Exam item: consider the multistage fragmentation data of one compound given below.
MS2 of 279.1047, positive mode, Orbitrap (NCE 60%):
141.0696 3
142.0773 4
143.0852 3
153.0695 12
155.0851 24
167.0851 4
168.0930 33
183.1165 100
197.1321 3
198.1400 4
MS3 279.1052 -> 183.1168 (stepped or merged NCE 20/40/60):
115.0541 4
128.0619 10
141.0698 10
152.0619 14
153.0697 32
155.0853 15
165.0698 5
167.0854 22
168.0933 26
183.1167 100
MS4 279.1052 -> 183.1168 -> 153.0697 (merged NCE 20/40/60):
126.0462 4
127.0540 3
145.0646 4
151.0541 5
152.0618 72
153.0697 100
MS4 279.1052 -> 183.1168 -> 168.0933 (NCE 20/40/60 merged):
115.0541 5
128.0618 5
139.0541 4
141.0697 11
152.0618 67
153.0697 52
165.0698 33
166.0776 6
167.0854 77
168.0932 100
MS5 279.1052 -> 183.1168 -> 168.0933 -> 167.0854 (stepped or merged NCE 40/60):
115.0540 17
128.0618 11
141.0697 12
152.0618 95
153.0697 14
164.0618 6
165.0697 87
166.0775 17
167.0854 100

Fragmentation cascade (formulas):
C15H19O3S+ -(CH4O3S)-> C14H15+ -(C2H6)-> C12H9+
C15H19O3S+ -(CH4O3S)-> C14H15+ -(CH3)-> C13H12+ -(H)-> C13H11+
Adduct: [M+H]+
Formula: C15H18O3S
Name: Gualenic acid
Smiles: Cc1cc(S(=O)(=O)O)c2c(C)ccc(C(C)C)cc1-2
